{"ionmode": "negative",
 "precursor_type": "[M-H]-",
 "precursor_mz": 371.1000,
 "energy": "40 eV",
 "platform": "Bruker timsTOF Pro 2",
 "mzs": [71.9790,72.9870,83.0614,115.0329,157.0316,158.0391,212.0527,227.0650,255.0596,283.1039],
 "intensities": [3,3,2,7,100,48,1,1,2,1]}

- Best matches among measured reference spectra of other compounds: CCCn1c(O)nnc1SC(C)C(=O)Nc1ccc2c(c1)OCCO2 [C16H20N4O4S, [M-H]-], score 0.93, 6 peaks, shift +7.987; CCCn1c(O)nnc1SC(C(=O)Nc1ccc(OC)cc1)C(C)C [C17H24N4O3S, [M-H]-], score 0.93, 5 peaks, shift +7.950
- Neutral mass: 372.1068
- Possible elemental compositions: C10H21F4N2O6P (-0.2 ppm), C15H18F2N4O3S (+1.4 ppm), C16H11F3N8 (+3.8 ppm), C14H22F2O7S (+5.0 ppm), C14H26ClO7P (-8.6 ppm); 129 CHNOPSFCl formulas within 10 ppm
- Formula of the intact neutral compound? C15H18F2N4O3S
- Name: N-[4-(difluoromethoxy)phenyl]-2-[(5-hydroxy-4-propyl-4H-1,2,4-triazol-3-yl)sulfanyl]propanamide
- Proposed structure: CCCn1c(O)nnc1SC(C)C(=O)Nc1ccc(OC(F)F)cc1
